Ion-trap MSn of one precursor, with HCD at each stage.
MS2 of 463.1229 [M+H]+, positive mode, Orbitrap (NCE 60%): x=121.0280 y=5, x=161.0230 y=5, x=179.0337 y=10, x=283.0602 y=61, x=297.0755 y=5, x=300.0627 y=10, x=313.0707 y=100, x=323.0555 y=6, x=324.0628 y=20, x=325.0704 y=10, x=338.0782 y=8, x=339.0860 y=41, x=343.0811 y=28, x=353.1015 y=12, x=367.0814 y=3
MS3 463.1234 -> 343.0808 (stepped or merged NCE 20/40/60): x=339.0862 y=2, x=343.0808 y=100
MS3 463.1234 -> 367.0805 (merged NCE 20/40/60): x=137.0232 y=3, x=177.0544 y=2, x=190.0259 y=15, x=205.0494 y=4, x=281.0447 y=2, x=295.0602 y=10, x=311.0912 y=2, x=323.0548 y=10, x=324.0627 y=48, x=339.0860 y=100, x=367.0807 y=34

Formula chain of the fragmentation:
C22H23O11+ -(C4H8O4)-> C18H15O7+
C22H23O11+ -(C2H8O4)-> C20H15O7+
Formula	C22H22O11
Np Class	Shikimates and Phenylpropanoids; Flavonoids
Smiles	COc1cc2oc(-c3ccc(O)c(O)c3)cc(=O)c2c(O)c1C1OC(CO)C(O)C(O)C1O
Name	Swertiajaponin
